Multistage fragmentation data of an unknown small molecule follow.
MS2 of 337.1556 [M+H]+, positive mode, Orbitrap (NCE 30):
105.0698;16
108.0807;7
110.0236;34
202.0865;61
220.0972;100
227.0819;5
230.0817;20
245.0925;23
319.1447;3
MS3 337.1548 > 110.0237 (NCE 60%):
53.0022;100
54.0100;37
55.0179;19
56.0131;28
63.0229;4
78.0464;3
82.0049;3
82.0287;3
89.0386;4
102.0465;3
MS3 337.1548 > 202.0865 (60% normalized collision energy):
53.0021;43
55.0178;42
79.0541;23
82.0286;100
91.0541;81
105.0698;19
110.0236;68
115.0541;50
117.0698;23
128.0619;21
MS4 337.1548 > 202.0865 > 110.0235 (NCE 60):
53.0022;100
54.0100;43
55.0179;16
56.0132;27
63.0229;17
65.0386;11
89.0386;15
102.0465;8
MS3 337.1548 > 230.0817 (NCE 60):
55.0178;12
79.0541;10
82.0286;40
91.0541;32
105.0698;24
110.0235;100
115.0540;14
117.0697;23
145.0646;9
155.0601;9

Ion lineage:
C20H21N2O3+ -(C15H17NO)-> C5H4NO2+
C20H21N2O3+ -(C8H9NO)-> C12H12NO2+ -(C7H8)-> C5H4NO2+
C20H21N2O3+ -(C7H9N)-> C13H12NO3+
Formula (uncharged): C20H20N2O3. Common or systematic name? 2-(1,3-dioxooctahydro-4,6-ethenocyclopropa[f]isoindol-2(1H)-yl)-N-(3-methylphenyl)acetamide. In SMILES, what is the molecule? Cc1cccc(NC(=O)CN2C(=O)C3C4C=CC(C5CC45)C3C2=O)c1.
